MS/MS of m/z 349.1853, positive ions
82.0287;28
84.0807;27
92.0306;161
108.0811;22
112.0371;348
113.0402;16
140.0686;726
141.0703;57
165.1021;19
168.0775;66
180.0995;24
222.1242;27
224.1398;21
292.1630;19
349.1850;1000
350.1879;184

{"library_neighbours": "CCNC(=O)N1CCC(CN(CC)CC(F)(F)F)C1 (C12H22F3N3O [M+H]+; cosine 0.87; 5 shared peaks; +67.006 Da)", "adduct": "[M+H]+", "formula": "C15H23F3N4O2", "fragments": "140.0686 C5H9F3N+, 112.0371 C3H5F3N+, 92.0306 C3H4F2N+", "groups": "tertiary amine; pyrrolidine; pyrimidine; trifluoromethyl", "smiles": "c1c(N2CCC(CN(CC)CC(F)(F)F)C2)n(C)c(=O)n(C)c1=O", "instrument": "Bruker timsTOF Pro 2", "collision_energy": "20/40/60 eV combined", "ccs": "173.2"}
